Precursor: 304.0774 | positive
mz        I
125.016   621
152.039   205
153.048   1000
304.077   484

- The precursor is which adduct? [M+H]+
- Predicted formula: C13H18ClNO3S
- Structural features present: sulfone, alcohol, secondary amine, benzene ring, aryl chloride
- Give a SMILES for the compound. c1(CC(C)NC2CS(=O)(=O)CC2O)ccc(Cl)cc1
- Which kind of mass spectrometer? Bruker timsTOF Pro 2
- Collision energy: 20/40/60 eV combined
- CCS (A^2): 234.2
